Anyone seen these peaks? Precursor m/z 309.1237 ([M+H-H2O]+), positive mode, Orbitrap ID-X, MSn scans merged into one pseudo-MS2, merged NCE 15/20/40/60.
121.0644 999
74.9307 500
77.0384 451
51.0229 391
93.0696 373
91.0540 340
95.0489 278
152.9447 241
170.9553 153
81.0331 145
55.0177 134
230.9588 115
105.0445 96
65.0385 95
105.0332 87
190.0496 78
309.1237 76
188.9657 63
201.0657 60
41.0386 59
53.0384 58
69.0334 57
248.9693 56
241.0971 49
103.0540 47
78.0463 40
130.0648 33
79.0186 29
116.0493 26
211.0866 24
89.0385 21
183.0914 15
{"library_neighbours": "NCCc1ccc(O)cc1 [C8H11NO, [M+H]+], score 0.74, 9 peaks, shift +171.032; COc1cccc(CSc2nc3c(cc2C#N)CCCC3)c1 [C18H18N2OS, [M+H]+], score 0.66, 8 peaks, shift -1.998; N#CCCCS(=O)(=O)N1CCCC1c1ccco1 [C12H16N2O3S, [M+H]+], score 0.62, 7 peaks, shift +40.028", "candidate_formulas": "C18H18N2O4 (+1.0 ppm), C13H21F3N2O2S (-1.8 ppm), C16H23O5P (-4.1 ppm); 23 CHNOPSFCl formulas within 5 ppm", "formula": "C18H18N2O4", "fragments": "121.0644 C8H9O+; 93.0696 C7H9+; 91.0540 C7H7+; 77.0384 C6H5+; 51.0229 C4H3+", "diagnostic_ions": "77.0384 = phenyl", "rdbe": "11", "smiles": "CC(O)(CNC(=O)c1cc(-c2ccccc2)on1)Cc1ccco1"}
